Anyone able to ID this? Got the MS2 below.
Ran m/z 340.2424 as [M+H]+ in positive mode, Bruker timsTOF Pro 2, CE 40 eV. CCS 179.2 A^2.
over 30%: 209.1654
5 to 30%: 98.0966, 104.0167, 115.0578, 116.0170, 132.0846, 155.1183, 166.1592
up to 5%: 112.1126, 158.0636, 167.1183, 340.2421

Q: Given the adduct [M+H]+, what is the neutral mass? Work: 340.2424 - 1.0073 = 339.2351 Da.
Within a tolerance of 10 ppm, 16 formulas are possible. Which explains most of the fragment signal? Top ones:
C18H33N3OS +2.0 ppm, 100%
C18H30FN3O2 +8.6 ppm, 78%
C15H29N7O2 -9.3 ppm, 78%
Result: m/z 104.0167 explained (C3H6NOS+, C18H33N3OS); not explained (C15H29N7O2).
C18H33N3OS is favoured by the fragmentation data (+2.0 ppm; RDBE 4).
The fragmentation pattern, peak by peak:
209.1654 C12H21N2O+, loss of C6H13NS
167.1183 C9H15N2O+, loss of C9H19NS
166.1592 C11H20N+, loss of C7H14N2OS
155.1183 C8H15N2O+, loss of C10H19NS
132.0846 C6H14NS+, loss of C12H20N2O
116.0170 C4H6NOS+, loss of C14H28N2
115.0578 C6H11S+, loss of C12H23N3O
104.0167 C3H6NOS+, loss of C15H28N2
98.0966 C6H12N+, loss of C12H22N2OS
Substructure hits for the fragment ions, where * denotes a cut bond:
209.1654 *C(=O)NC(C)C1CCCN(C2CCC2)C1
166.1592 *C(C)C1CCCN(C2CCC2)C1
155.1183 *C(=O)NC(C)C1CCCN(*)C1
132.0846 *N1CCSCCC1C
Taken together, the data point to CC(NC(=O)N1CCSCCC1C)C1CCCN(C2CCC2)C1 (C18H33N3OS).
